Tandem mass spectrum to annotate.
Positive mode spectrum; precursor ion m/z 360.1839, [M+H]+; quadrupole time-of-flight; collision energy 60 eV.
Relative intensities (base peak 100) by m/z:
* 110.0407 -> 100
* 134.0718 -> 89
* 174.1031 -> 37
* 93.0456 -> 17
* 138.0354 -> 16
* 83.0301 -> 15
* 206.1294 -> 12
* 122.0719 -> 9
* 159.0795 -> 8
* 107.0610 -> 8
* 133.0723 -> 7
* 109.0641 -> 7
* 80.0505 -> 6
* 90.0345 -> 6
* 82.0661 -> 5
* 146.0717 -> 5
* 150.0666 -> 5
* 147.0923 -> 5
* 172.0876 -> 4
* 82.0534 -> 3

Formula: C18H22FN5O2
Smiles: C1C(OC)CC(CNC(=O)Cc2ncccc2F)N1c1cc(C)ncn1
